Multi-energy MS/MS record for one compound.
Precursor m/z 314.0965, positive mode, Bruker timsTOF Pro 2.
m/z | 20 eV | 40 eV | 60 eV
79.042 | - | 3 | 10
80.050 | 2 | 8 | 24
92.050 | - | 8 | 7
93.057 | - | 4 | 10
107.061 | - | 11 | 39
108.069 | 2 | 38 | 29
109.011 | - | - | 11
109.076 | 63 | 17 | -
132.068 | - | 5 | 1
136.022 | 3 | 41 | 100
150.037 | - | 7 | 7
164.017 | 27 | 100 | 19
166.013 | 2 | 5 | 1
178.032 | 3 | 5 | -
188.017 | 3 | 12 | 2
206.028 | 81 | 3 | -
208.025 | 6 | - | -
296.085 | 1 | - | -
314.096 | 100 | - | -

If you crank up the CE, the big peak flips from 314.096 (C16H16N3O2S+) to 136.022 (C7H6NS+).
- Which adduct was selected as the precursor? [M+H]+
- Give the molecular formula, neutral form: C16H15N3O2S
- Write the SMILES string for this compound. O=C(CC1Sc2ccccc2NC1=O)NCc1ccncc1
